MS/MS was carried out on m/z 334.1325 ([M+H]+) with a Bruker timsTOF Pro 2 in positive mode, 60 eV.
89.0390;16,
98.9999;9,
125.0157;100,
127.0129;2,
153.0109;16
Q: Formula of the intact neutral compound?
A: C17H20ClN3O2
Q: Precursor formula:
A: C17H21ClN3O2+
Q: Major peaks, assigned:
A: 153.0109 C8H6ClO+; 125.0157 C7H6Cl+; 89.0390 C7H5+
Q: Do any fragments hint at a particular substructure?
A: 125.0157 = chlorobenzyl
Q: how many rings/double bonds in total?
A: 9
Q: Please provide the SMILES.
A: Cc1nc(CC2CCCN(C(=O)c3cccc(Cl)c3C)C2)no1
